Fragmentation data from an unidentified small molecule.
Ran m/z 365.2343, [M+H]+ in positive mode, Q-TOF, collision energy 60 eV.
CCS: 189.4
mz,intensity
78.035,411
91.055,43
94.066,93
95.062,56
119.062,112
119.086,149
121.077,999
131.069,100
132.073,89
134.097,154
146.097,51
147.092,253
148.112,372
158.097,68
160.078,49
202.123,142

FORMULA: C22H28N4O
SMILES: c1(C)cc(C)c(N2CCC(N3CCN(c4ccccn4)CC3)C2=O)c(C)c1
NAME: 3-[4-(pyridin-2-yl)piperazin-1-yl]-1-(2,4,6-trimethylphenyl)pyrrolidin-2-one
